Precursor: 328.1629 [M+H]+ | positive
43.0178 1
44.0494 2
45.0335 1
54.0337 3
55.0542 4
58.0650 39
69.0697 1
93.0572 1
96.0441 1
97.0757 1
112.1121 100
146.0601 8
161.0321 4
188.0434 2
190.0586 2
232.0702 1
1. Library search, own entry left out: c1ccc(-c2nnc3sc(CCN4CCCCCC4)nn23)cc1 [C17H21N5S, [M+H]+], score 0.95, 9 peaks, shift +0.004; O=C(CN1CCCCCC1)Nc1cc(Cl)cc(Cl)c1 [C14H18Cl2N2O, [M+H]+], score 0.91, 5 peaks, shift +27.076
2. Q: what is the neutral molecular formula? C16H20F3N3O
3. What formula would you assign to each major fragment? 146.0601 C9H8NO+; 112.1121 C7H14N+; 58.0650 C3H8N+
4. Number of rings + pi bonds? 7
5. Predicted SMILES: C1CCCN(CC(=O)NN=Cc2cccc(C(F)(F)F)c2)CC1
6. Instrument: Orbitrap ID-X
7. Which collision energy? NCE 60
